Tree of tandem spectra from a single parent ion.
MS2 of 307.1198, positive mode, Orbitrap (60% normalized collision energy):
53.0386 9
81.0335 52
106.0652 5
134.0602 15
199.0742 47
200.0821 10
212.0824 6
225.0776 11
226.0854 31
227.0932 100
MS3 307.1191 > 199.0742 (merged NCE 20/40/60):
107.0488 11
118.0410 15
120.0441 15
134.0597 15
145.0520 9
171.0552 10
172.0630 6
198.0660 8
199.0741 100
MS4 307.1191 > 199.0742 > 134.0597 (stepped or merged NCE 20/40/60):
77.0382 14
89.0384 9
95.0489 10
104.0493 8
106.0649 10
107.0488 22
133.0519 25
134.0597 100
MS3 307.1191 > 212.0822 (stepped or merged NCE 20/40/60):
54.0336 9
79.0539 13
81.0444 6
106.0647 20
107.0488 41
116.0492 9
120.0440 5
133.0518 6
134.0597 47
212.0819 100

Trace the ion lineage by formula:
C17H15N4O2+ -(C5H5NO)-> C12H10N3O+
Question: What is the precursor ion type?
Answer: [M+H]+
Question: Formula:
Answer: C17H14N4O2
Question: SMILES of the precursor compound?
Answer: Oc1ccc(-c2cnc3ccc(NCc4ccco4)nn23)cc1
Question: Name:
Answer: IRAK inhibitor 2
